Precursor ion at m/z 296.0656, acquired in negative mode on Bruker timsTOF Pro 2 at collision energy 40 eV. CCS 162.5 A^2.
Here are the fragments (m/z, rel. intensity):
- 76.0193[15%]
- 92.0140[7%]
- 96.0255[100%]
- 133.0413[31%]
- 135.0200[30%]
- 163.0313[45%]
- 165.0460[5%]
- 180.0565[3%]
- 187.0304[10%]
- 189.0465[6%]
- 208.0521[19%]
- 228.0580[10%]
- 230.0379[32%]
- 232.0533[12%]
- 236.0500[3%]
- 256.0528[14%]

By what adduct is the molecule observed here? [M-H]-
Molecular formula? C13H10F3N3O2
Annotate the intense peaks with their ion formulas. 256.0528 C13H7FN3O2-; 230.0379 C11H5FN3O2-; 208.0521 C12H6N3O-; 163.0313 C8H4FN2O-; 135.0200 C6H3N2O2-; 133.0413 C7H5N2O-; 96.0255 C5H3FN-; 76.0193 C5H2N-
Calculate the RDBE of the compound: 9
Functional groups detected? amide, pyridine, aryl fluoride
Tentative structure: O=C(Nc1cccc(OCC(F)F)n1)c1cncc(F)c1
Known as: N-[6-(2,2-difluoroethoxy)pyridin-2-yl]-5-fluoropyridine-3-carboxamide
